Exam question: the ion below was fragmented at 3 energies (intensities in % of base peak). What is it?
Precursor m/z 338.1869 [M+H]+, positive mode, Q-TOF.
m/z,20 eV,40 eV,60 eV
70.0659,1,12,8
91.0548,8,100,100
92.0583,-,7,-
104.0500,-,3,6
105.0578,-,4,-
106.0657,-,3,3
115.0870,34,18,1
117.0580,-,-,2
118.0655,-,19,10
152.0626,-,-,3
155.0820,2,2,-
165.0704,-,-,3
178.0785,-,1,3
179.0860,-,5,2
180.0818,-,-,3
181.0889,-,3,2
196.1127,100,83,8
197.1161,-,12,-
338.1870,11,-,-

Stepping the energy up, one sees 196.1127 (C14H14N+) lose its lead to 91.0548 (C7H7+).
Fragments	196.1127 C14H14N+; 118.0655 C8H8N+; 115.0870 C5H11N2O+; 91.0548 C7H7+; 70.0659 C4H8N+
Formula	C20H23N3O2
Smiles	O=C(CN(Cc1ccccc1)c1ccccc1)NC1CCCNC1=O
